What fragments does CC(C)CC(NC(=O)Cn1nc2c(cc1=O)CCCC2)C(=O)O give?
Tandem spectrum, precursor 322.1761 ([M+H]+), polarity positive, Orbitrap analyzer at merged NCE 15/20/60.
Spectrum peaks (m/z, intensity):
strong (>30%): 163.086 191.081
medium (5-30%): 135.091
weak (<5%): 135.067 181.097 322.176
